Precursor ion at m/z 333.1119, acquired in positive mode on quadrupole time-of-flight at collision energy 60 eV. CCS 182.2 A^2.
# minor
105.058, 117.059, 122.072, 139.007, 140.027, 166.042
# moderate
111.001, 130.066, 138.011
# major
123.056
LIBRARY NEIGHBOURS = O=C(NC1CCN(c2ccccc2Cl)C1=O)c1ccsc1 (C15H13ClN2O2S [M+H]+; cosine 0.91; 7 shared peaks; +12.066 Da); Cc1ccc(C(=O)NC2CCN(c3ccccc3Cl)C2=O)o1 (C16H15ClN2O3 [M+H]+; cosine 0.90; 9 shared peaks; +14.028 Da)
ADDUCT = [M+H]+
FORMULA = C16H17ClN4O2
GROUPS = amide; lactam; benzene ring; pyrazole; aryl chloride
SMILES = c1(Cl)ccc(N2CCC(NC(=O)c3cc(C)n(C)n3)C2=O)cc1
